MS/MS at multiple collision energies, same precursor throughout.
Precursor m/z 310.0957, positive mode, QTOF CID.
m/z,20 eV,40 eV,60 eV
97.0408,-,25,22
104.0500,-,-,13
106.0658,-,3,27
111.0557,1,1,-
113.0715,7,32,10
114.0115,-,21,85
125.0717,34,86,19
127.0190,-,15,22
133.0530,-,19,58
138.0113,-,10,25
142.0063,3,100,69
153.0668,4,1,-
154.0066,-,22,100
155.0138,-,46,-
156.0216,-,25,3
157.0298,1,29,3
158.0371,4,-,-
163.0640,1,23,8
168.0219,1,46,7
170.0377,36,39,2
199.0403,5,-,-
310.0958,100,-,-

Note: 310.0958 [C14H17ClN3O3+] is the top peak at low CE, replaced by 154.0066 [C7H5ClNO+] once the energy is high.
Adduct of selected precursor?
[M+H]+
Annotate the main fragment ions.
170.0377 C8H9ClNO+, 168.0219 C8H7ClNO+, 156.0216 C7H7ClNO+, 154.0066 C7H5ClNO+, 142.0063 C6H5ClNO+, 138.0113 C7H5ClN+, 125.0717 C6H9N2O+, 114.0115 C5H5ClN+
Formula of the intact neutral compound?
C14H16ClN3O3
Elucidated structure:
CCn1cc(OCC(=O)Nc2cc(Cl)ccc2OC)cn1
Molecule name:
N-(5-chloro-2-methoxyphenyl)-2-[(1-ethyl-1H-pyrazol-4-yl)oxy]acetamide
